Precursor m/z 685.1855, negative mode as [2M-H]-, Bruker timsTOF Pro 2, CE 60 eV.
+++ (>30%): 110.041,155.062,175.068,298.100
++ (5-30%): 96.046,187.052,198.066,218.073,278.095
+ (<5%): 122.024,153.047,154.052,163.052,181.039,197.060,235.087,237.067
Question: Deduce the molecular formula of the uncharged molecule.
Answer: C17H14FN3O4
Question: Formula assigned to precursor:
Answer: C34H27F2N6O8-
Question: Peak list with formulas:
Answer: 298.100 C16H13FN3O2-, 175.068 C10H8FN2-, 155.062 C10H7N2-
Question: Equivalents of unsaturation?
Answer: 12
Question: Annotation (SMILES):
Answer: Cc1c(C(=O)NCc2ccc(C(=O)O)o2)cnn1-c1ccccc1F
